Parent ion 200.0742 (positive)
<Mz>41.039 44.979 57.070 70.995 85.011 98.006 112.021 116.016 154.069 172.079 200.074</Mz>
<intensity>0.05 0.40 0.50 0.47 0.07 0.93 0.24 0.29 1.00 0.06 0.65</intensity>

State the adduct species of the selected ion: [M+H]+
Molecular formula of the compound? C9H13NO2S
Determine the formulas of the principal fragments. 154.069 C8H12NS+; 98.006 C4H4NS+; 57.070 C4H9+
Proposed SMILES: CC(C)(C)c1nc(CC(=O)O)cs1
Which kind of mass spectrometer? Orbitrap ID-X, MSn scans merged into one pseudo-MS2
CE: stepped or merged NCE 20/30/40/45/60
